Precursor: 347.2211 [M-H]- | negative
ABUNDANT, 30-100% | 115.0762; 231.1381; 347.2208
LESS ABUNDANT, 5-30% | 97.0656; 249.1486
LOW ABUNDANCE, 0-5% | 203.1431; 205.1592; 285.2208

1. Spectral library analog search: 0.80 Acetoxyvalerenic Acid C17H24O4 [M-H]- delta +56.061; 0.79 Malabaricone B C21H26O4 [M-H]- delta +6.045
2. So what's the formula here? C21H32O4
3. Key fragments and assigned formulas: 249.1486 C15H21O3-, 231.1381 C15H19O2-, 205.1592 C14H21O-, 115.0762 C6H11O2-, 97.0656 C6H9O-
4. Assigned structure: C=C(C(=O)O)C1CC(OC(=O)CC(C)CC)C2(C)CCCC(=C)C2C1
5. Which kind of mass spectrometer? Orbitrap ID-X
6. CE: NCE 30
